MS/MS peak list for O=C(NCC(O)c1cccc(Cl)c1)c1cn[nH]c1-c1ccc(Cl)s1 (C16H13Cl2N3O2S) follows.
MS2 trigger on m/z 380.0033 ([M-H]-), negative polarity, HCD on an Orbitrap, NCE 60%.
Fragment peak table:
#mass,norm. int.,label
65.9981,10.8,C3NO-
118.9959,18.1,
134.0069,6.2,C7H4NS-
147.0021,100.0,C7H3N2S-
148.0226,5.7,
170.0361,17.2,
190.0081,9.5,C8H4N3OS-
202.0083,27.3,C9H4N3OS-
